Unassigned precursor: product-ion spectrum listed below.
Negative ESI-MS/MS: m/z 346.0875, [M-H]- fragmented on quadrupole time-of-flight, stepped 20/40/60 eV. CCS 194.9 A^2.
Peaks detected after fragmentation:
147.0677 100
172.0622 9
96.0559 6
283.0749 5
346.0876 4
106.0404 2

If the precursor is [M-H]-, then M = 346.0875 + 1.0073 = 347.0948 Da.
Formula: C16H15ClFN5O, -0.4 ppm, RDBE 11 (one of 85 candidates at 10 ppm).
Breaking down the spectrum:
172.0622 C8H6N5-, loss of C8H8ClFO
147.0677 C7H7N4-, loss of C9H7ClFNO
Fragment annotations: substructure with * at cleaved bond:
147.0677 *Nc1ccnc2cc(C)nn12
Final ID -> Cc1cc2nccc(NC(=O)NC(C)c3c(F)cccc3Cl)n2n1 | C16H15ClFN5O
